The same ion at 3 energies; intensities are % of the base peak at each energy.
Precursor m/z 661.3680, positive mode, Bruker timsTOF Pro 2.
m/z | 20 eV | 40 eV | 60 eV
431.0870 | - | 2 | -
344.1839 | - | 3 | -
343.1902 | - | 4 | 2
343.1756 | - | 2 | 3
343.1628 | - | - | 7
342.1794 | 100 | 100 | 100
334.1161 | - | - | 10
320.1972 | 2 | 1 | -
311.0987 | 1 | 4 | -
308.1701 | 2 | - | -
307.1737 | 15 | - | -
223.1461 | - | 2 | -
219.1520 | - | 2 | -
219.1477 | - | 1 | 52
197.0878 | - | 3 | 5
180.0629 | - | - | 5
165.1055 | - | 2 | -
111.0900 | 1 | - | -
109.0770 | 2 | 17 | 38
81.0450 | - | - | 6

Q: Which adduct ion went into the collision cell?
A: [2M+Na]+
Q: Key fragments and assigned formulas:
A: 342.1794 C17H25N3NaO3+; 219.1477 C11H20N2NaO+; 109.0770 C6H9N2+
Q: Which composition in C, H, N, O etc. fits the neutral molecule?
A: C17H25N3O3
Q: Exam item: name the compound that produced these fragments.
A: N-[(furan-3-yl)methyl]-4-[2-oxo-2-(pyrrolidin-1-yl)ethyl]piperidine-1-carboxamide
Q: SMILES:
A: O=C(CC1CCN(C(=O)NCc2ccoc2)CC1)N1CCCC1
